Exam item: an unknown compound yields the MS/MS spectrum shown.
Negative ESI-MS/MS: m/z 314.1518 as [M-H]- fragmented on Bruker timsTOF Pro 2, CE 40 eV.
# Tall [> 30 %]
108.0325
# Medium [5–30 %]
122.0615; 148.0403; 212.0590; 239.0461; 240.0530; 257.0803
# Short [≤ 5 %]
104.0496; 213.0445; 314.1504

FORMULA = C17H21N3O3
SMILES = O(CC(C)C)c1ccc(NC(=O)c2c(C)cc(C)[nH]c2=O)cn1
